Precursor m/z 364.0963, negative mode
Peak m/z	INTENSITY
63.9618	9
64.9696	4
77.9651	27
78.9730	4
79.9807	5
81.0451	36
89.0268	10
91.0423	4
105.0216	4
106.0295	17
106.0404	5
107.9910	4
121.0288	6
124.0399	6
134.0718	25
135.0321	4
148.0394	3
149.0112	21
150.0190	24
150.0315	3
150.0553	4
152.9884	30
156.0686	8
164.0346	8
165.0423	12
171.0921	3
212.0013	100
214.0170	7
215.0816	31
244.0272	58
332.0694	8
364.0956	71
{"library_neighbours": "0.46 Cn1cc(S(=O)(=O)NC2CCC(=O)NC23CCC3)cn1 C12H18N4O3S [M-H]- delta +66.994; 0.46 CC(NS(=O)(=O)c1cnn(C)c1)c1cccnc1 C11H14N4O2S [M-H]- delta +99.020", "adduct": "[M-H]-", "formula": "C16H19N3O5S", "precursor_ion": "C16H18N3O5S-", "fragments": "244.0272 C9H10NO5S-; 212.0013 C8H6NO4S-; 134.0718 C7H8N3-; 81.0451 C4H5N2-; 77.9651 NO2S-", "smiles": "COC(=O)c1ccc(OC)c(S(=O)(=O)NC2CCn3nccc3C2)c1", "instrument": "Orbitrap ID-X, MSn scans merged into one pseudo-MS2", "collision_energy": "stepped or merged NCE 20/40/45/60"}
